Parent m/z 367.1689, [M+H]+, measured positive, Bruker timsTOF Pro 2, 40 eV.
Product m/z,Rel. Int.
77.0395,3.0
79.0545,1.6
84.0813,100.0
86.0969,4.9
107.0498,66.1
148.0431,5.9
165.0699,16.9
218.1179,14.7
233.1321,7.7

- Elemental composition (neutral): C18H26N2O4S
- Tentative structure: O=C(Cc1cccc(O)c1)N1CCCC(S(=O)(=O)NC2CCCC2)C1
- Proposed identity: N-cyclopentyl-1-[2-(3-hydroxyphenyl)acetyl]piperidine-3-sulfonamide
